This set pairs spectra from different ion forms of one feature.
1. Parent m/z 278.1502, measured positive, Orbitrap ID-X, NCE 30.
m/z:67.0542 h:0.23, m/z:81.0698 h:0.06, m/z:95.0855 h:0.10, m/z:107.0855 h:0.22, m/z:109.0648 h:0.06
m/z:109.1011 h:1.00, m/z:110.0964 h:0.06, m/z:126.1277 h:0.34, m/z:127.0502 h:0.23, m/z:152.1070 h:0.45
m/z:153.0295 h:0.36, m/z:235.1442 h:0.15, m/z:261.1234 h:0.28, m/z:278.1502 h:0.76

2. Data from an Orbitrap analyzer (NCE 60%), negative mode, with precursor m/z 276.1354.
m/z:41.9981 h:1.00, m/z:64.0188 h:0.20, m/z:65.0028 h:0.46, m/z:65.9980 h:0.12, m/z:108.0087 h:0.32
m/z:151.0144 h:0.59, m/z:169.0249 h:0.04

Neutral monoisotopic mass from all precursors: 277.1429 from 278.1502 as [M+H]+; 277.1427 from 276.1354 as [M-H]-.
- Formula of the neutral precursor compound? C14H19N3O3
- Write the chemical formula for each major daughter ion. from the [M-H]- precursor, 151.0144 C6H3N2O3-; 108.0087 C5H2NO2-; 65.0028 C4HO-; 64.0188 C4H2N-; 41.9981 CNO-
- Structure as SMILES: CC1(C)CC2CN(C(=O)Cc3cc(=O)[nH]c(=O)[nH]3)CC21
